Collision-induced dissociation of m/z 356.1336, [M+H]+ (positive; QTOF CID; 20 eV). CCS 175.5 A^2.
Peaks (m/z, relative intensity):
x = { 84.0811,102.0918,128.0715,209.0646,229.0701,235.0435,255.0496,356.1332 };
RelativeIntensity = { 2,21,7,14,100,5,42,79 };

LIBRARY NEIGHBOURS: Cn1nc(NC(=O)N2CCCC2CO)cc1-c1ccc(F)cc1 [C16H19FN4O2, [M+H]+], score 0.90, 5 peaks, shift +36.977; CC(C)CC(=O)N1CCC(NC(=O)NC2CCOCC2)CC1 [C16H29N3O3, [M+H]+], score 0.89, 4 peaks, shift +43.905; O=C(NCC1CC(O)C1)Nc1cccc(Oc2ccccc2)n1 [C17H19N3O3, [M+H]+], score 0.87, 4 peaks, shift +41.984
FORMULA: C15H16F3N5O2
RDBE: 9
SMILES: FC(F)(F)c1cccnc1-n1ccc(NC(=O)N2CCCC2CO)n1
